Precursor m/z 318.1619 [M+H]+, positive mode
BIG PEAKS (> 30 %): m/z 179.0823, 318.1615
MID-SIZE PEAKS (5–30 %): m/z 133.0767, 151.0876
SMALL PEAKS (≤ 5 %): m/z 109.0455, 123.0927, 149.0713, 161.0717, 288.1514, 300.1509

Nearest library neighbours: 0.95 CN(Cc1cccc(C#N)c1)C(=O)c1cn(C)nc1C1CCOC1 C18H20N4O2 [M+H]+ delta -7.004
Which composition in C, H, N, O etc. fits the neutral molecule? C17H20FN3O2
Double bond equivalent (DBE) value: 9
Translate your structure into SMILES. CN(Cc1cccc(F)c1)C(=O)c1cn(C)nc1C1CCOC1
Instrument: Bruker timsTOF Pro 2
CE: 20 eV
Collision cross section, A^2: 173.7
